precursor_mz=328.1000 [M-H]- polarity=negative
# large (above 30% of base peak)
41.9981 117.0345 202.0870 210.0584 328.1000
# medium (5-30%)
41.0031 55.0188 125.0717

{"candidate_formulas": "C19H12FN5 (-1.2 ppm), C10H18ClF2N5O3 (+2.0 ppm), C8H17F2N7O3S (-2.7 ppm), C18H19NO3S (-3.9 ppm), C10H21ClFN5O2S (-4.8 ppm); 31 CHNOPSFCl formulas within 5 ppm", "formula": "C18H19NO3S", "fragments": "210.0584 C10H12NO2S-; 202.0870 C12H12NO2-; 117.0345 C8H5O-; 55.0188 C3H3O-; 41.9981 CNO-; 41.0031 C2HO-", "rdbe": "10", "smiles": "O=C(NCCC(CCO)c1cccs1)c1cc2ccccc2o1", "instrument": "Orbitrap ID-X, MSn scans merged into one pseudo-MS2", "collision_energy": "NCE 20/30/40/60 merged"}
